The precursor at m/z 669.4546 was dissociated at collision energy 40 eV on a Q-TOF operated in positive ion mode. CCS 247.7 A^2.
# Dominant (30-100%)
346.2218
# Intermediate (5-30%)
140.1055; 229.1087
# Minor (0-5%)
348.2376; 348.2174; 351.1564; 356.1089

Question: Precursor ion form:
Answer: [2M+Na]+
Question: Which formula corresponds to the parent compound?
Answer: C16H29N5O2
Question: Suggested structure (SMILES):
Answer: CCN(CC(C)(C)O)C(=O)NC1CCCN(c2cnn(C)c2)C1
